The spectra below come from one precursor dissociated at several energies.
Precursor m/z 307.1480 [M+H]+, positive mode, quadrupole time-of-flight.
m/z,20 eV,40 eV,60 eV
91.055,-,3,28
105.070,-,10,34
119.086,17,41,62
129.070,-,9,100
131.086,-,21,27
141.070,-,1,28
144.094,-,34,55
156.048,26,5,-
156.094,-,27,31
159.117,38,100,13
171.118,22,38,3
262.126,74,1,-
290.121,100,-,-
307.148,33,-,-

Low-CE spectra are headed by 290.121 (C16H20NO2S+); high-CE spectra are headed by 129.070 (C10H9+).
fragments: 290.121 C16H20NO2S+; 262.126 C15H20NOS+; 159.117 C12H15+; 156.094 C12H12+; 156.048 C7H10NOS+; 144.094 C11H12+; 141.070 C11H9+; 131.086 C10H11+
formula: C16H22N2O2S
name: 2-({2-[2-(3,4-dimethylphenyl)pyrrolidin-1-yl]-2-oxoethyl}sulfanyl)acetamide
smiles: Cc1ccc(C2CCCN2C(=O)CSCC(N)=O)cc1C
